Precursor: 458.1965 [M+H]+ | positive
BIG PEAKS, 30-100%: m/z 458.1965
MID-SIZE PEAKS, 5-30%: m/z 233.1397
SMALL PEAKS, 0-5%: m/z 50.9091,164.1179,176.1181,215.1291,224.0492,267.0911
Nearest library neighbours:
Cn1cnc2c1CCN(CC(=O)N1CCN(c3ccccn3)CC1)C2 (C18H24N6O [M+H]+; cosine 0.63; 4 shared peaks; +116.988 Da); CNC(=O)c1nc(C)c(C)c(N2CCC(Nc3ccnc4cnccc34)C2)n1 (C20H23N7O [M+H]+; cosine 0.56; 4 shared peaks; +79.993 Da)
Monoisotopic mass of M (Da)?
457.1896
Formula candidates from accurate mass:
C21H27N7O3S (-0.8 ppm), C15H29ClF5N5O3 (+2.9 ppm), C18H34ClFN3O5P (-3.6 ppm); 89 CHNOPSFCl formulas within 5 ppm
Formula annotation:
C21H27N7O3S
What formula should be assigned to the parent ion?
C21H28N7O3S+
Functional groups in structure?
amide, sulfonamide, benzene ring, pyridine, piperazine
Molecular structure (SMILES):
CC(C)n1nnc2cc(S(=O)(=O)N(C)CC(=O)N3CCN(c4ccccn4)CC3)ccc21
Which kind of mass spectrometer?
Orbitrap ID-X
Collision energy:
20% (normalized)
